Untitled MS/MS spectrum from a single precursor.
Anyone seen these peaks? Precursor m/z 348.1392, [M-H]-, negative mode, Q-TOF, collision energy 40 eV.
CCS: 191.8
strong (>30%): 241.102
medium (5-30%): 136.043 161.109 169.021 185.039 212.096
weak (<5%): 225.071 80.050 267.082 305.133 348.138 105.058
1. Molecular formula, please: C17H23N3O3S
2. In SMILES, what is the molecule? Cc1ccc(NC(=O)c2[nH]ccc2C)cc1S(=O)(=O)NC(C)(C)C
3. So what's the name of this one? N-[3-(tert-butylsulfamoyl)-4-methylphenyl]-3-methyl-1H-pyrrole-2-carboxamide
